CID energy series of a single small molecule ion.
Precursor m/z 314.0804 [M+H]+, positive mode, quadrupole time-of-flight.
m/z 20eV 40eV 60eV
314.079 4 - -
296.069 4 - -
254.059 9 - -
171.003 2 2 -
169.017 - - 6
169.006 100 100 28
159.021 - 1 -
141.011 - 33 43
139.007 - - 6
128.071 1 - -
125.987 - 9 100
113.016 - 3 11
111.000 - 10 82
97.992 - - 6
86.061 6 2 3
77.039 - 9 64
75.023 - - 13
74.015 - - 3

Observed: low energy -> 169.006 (C8H6ClO2+) base peak; high energy -> 125.987 (C6H3ClO+) base peak.
Q: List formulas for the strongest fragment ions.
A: 169.006 C8H6ClO2+, 141.011 C7H6ClO+, 125.987 C6H3ClO+, 113.016 C6H6Cl+, 111.000 C6H4Cl+, 77.039 C6H5+, 75.023 C6H3+
Q: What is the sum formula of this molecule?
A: C14H16ClNO5
Q: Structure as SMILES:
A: COc1cc(C(=O)N2CCOCC2CC(=O)O)ccc1Cl
Q: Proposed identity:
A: 2-[4-(4-chloro-3-methoxybenzoyl)morpholin-3-yl]acetic acid
